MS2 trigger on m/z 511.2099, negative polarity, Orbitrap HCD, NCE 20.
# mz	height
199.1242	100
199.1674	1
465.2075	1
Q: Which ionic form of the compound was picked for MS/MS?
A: [M+HCOO]-
Q: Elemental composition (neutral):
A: C27H26N6O2
Q: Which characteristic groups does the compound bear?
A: urea; benzene ring; pyridine; indole; piperidine
Q: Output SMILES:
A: O=C(Nc1cccc(Cn2nc3ccccn3c2=O)c1)N1CCCC(c2cc3ccccc3[nH]2)C1
